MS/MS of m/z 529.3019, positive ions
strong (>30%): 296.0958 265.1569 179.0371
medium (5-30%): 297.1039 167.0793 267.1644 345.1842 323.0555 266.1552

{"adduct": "[2M+H]+", "neutral_mass": "264.1474", "formula": "C14H20N2O3", "instrument": "Bruker timsTOF Pro 2", "collision_energy": "stepped 20/40/60 eV", "ccs": "223.1"}
